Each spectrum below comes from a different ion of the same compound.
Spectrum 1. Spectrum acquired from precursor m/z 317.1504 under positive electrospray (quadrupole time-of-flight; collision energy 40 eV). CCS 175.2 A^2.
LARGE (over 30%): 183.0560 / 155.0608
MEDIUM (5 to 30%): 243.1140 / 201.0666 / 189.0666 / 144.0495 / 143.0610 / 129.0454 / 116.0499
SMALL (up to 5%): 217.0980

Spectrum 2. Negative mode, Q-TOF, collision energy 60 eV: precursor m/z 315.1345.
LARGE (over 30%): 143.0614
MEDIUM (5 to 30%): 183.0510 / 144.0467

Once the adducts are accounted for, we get 316.1431 from 317.1504 as [M+H]+, 316.1418 from 315.1345 as [M-H]-.
{"formula": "C17H20N2O4", "fragments": "from the [M+H]+ precursor, 243.1140 C14H15N2O2+; 201.0666 C11H9N2O2+; 183.0560 C11H7N2O+; 155.0608 C10H7N2+; 143.0610 C9H7N2+", "smiles": "n1c(C(=O)OCC)cc(NC(=O)COC(C)C)c2ccccc12"}
